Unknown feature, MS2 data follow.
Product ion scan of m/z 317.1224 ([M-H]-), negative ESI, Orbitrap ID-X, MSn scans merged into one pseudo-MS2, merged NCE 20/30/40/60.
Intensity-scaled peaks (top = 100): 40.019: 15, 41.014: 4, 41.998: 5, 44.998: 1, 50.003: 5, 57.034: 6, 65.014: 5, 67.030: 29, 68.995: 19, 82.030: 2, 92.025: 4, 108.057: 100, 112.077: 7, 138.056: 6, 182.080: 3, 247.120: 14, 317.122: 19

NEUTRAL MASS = 318.1304
PRECURSOR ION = C13H16F3N4O2-
FRAGMENTS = 247.120 C12H15N4O2-; 108.057 C5H6N3-; 68.995 CF3-; 67.030 C3H3N2-; 40.019 C2H2N-
DIAGNOSTIC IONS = 41.998 = cyanate
FORMULA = C13H17F3N4O2
RDBE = 6
GROUPS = alcohol, urea, pyrimidine, trifluoromethyl
SMILES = Cc1nccc(NC(=O)N2CCCC(O)(C(F)(F)F)CC2)n1
